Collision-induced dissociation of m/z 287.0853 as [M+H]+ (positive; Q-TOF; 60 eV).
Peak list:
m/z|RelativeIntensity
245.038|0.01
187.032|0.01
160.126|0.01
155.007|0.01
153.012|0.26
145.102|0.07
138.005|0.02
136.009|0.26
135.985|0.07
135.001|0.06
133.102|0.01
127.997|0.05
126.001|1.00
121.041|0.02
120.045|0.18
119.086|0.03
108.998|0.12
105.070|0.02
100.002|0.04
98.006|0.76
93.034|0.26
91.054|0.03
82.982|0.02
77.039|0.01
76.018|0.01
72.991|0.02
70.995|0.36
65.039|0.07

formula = C15H14N2O2S
smiles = n1cnc2ccsc2c1Oc1ccc(OC(C)C)cc1
